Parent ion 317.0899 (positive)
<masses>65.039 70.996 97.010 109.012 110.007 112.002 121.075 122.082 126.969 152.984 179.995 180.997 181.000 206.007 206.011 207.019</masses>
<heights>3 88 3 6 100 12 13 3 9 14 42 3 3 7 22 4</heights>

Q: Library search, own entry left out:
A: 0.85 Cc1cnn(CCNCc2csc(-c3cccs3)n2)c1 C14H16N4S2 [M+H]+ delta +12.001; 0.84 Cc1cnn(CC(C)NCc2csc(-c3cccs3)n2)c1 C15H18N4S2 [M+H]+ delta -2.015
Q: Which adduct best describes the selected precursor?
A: [M+H]+
Q: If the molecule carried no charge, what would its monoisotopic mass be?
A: 316.0816
Q: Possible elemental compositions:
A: C13H17ClN2O5 (+0.1 ppm), C15H16N4S2 (+3.1 ppm), C19H12N2O3 (-6.9 ppm); 68 CHNOPSFCl formulas within 10 ppm
Q: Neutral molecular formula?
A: C15H16N4S2
Q: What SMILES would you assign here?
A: Cc1cnn(C2CN(Cc3csc(-c4cccs4)n3)C2)c1
Q: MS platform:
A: Bruker timsTOF Pro 2
Q: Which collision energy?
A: 60 eV
Q: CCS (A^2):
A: 174.8
